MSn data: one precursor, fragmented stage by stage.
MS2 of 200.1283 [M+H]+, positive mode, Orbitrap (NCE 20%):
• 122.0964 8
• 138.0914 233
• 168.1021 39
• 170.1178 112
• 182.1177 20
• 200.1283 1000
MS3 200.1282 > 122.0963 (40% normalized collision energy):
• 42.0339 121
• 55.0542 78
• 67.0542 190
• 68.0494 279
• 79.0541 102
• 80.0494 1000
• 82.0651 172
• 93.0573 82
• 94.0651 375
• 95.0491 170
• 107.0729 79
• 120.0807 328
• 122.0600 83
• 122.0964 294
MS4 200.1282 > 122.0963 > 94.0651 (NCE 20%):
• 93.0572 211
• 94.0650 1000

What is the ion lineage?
C10H18NO3+ -(C2H6O3)-> C8H12N+ -(C2H4)-> C6H8N+
1. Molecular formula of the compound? C10H17NO3
2. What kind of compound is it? Quinuclidines / Quinuclidones
3. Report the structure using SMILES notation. COCC1(CO)C(=O)C2CCN1CC2
